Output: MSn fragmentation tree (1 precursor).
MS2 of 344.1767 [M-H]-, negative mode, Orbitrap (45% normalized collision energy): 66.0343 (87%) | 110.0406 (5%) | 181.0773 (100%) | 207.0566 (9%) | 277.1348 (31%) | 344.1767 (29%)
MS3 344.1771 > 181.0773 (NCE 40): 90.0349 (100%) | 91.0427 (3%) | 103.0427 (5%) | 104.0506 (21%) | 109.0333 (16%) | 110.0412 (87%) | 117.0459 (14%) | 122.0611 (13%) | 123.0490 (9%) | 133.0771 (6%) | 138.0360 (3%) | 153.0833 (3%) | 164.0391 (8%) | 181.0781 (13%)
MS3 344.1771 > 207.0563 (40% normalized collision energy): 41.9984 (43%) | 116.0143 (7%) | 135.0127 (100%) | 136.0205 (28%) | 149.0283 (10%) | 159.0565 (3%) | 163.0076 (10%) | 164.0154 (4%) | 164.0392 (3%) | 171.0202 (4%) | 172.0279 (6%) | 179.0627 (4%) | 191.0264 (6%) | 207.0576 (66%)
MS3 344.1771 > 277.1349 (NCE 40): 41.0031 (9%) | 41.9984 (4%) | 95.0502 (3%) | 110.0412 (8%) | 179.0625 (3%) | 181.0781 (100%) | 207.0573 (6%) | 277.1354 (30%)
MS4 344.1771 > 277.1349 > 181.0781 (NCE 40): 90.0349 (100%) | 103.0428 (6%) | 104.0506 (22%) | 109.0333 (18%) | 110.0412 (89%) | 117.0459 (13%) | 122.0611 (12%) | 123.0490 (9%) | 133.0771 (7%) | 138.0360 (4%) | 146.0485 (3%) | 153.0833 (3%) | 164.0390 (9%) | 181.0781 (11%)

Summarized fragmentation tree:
C19H23FN3O2- -(C6H16FNO)-> C13H7N2O-
1. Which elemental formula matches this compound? C19H24FN3O2
2. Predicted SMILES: CC(C)CC(C(=O)Nc1ccc(F)c(C(=O)N(C)C)c1)n1cccc1
3. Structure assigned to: 2-fluoro-N,N-dimethyl-5-{[4-methyl-2-(1H-pyrrol-1-yl)pentanoyl]amino}benzamide
